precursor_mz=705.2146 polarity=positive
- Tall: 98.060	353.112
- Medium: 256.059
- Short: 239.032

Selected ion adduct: [2M+H]+. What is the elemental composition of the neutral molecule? C17H15F3N2O3. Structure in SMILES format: CN1CC(NC(=O)c2ccc(-c3cccc(C(F)(F)F)c3)o2)CC1=O. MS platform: Bruker timsTOF Pro 2. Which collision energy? 40 eV. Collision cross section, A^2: 244.0.
